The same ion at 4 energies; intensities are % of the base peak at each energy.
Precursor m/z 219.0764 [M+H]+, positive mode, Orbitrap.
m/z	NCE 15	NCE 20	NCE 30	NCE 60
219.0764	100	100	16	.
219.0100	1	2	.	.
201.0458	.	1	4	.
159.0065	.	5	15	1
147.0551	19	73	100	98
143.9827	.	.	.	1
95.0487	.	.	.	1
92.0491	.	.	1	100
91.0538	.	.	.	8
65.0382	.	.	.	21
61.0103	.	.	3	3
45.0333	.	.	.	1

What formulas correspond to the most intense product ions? 147.0551 C8H7N2O+. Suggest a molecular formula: C11H10N2O3. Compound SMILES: O=C(O)CCn1ncc(=O)c2ccccc21.
